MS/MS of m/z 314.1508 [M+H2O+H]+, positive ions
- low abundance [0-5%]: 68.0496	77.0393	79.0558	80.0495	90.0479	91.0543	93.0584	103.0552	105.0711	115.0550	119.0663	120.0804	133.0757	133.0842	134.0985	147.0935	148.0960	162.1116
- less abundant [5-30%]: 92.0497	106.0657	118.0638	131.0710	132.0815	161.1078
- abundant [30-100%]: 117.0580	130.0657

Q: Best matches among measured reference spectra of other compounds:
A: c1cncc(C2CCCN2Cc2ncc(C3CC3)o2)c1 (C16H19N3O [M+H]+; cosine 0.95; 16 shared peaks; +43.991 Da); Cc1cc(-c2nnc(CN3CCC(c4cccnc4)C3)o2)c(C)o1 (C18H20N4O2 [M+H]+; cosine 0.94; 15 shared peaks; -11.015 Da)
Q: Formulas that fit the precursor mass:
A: C12H20F3N3S (-0.2 ppm), C17H17N3O2 (+3.0 ppm), C9H18F5N3O2 (+3.5 ppm), C14H21N3O2S (-8.4 ppm); 22 CHNOPSFCl formulas within 10 ppm
Q: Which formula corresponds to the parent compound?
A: C17H17N3O2
Q: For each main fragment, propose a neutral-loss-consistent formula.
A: 161.1078 C10H13N2+, 132.0815 C9H10N+, 130.0657 C9H8N+, 117.0580 C8H7N+, 92.0497 C6H6N+
Q: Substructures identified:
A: phenol, tertiary amine, benzene ring, pyridine, pyrrolidine
Q: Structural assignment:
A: Oc1ccc2nc(CN3CCC(c4cccnc4)C3)oc2c1
Q: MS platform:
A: Bruker timsTOF Pro 2
Q: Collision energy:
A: 60 eV
Q: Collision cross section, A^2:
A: 180.3
